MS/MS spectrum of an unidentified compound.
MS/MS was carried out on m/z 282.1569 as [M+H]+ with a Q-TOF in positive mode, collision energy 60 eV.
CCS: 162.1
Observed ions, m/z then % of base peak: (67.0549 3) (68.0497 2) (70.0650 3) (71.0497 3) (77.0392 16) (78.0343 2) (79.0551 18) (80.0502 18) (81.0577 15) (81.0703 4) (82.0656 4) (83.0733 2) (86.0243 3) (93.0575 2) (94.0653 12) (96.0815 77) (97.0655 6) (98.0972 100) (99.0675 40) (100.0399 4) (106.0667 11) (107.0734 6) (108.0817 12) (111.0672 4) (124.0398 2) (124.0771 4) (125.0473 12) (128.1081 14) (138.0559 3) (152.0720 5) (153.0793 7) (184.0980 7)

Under [M+H]+, neutral M equals 282.1569 - 1.0073 = 281.1496 Da.
Within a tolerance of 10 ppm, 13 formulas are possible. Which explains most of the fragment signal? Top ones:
C10H24N3O4P -2.9 ppm, 74%
C12H19N5O3 +3.0 ppm, 100%
C10H21F2N5S +3.7 ppm, 85%
C10H16FN9 -5.9 ppm, 93%
C7H17F2N9O -9.9 ppm, 89%
m/z 153.0793 unexplained by C10H16FN9; explained by C12H19N5O3 as C6H9N4O+.
Final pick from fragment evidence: C12H19N5O3, at +3.0 ppm, RDBE 6.
Reading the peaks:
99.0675 C3H7N4+, loss of C9H13NO3
98.0972 C6H12N+, loss of C6H8N4O3
96.0815 C6H10N+, loss of C6H10N4O3
81.0577 C5H7N+, loss of C7H13N4O3
80.0502 C5H6N+, loss of C7H14N4O3
79.0551 C6H7+, loss of C6H13N5O3
77.0392 C6H5+, loss of C6H15N5O3
Pretty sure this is COC1CCCCN(CC(=O)Nc2ncnn2C)C1=O - formula checks out as C12H19N5O3.
